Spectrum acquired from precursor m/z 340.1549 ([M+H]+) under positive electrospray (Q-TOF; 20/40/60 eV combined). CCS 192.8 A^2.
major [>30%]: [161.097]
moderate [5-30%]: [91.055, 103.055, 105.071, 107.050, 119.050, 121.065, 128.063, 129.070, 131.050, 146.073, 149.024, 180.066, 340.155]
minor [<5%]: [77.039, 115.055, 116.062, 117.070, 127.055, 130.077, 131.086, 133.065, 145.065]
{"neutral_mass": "339.1471", "precursor_ion": "C20H22NO4+", "fragments": "161.097 C11H13O+, 146.073 C10H10O+, 131.050 C9H7O+, 121.065 C8H9O+, 91.055 C7H7+", "diagnostic_ions": "91.055 = benzyl/tropylium", "formula": "C20H21NO4", "rdbe": "11", "groups": "carboxylic acid, amide, methoxy, benzene ring", "smiles": "COc1cccc(C2CC(N(C)C(=O)c3ccc(C(=O)O)cc3)C2)c1"}
